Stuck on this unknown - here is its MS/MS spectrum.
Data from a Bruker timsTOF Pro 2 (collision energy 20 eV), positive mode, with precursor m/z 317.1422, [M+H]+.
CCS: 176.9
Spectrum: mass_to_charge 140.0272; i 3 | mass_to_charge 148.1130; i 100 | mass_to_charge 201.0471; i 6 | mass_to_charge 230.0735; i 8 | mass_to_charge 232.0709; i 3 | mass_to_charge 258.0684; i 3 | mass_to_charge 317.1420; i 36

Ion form [M+H]+; neutral M computed as 317.1422 - 1.0073 = 316.1349.
10 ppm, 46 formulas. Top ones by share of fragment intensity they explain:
C13H18F2N4O3 +0.7 ppm, 98%
C18H21ClN2O +2.2 ppm, 98%
C9H17FN10S +2.2 ppm, 98%
C16H20N4OS -2.7 ppm, 98%
C19H16N4O +7.9 ppm, 98%
The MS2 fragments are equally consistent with C18H21ClN2O and with C19H16N4O; C18H21ClN2O is the formula (+2.2 ppm, RDBE 9).
Annotated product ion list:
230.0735 C14H13ClN+, loss of C4H9NO
148.1130 C10H14N+, loss of C8H8ClNO
Proposed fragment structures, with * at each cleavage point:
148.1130 *C(c1ccccc1)N(C)CC
Matched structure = N-[(4-chlorophenyl)methyl]-2-[ethyl(methyl)amino]-2-phenylacetamide, C18H21ClN2O, CCN(C)C(C(=O)NCc1ccc(Cl)cc1)c1ccccc1
